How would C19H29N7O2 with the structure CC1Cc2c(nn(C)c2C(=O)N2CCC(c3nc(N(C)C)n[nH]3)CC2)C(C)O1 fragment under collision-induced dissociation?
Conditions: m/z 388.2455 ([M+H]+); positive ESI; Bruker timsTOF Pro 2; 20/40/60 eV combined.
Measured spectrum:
High (>30%): 149.072 [C8H9N2O+] 388.246 [C19H30N7O2+]
Mid (5-30%): 80.050 [C5H6N+] 121.077 [C7H9N2+] 147.092 [C9H11N2+] 175.087 [C10H11N2O+] 177.104 [C10H13N2O+] 179.130 [C9H15N4+] 193.098 [C10H13N2O2+] 196.157 [C9H18N5+] 222.136 [C10H16N5O+] 370.235 [C19H28N7O+]
Low (<5%): 93.051 94.066 [C6H8N+] 106.066 [C7H8N+] 151.088 [C8H11N2O+] 165.108 344.219 [C17H26N7O+]
